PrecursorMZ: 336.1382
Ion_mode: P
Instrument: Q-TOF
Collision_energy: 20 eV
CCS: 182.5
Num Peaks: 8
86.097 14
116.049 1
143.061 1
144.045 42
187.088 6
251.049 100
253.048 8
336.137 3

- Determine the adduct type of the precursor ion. [M+H]+
- Best-fit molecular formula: C16H21N3O3S
- Which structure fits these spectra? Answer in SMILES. O=C(NCCS(=O)(=O)NCC1CCC1)c1cccc2cc[nH]c12
